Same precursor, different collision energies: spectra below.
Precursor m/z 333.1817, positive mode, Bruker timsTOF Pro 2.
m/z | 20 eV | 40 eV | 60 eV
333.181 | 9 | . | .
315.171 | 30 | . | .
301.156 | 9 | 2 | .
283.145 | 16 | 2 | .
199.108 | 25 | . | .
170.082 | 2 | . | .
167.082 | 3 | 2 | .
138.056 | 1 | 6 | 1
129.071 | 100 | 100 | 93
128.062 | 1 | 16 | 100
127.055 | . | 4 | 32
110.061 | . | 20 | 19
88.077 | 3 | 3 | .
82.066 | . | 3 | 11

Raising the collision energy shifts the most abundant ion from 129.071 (C10H9+) to 128.062 (C10H8+).
adduct	[M+H]+
fragments	315.171 C18H23N2O3+; 283.145 C17H19N2O2+; 199.108 C9H15N2O3+; 129.071 C10H9+; 128.062 C10H8+; 127.055 C10H7+; 110.061 C6H8NO+; 82.066 C5H8N+
formula	C18H24N2O4
smiles	O=C(NCC1(O)Cc2ccccc2C1)C1CC(=O)N(CCOC)C1
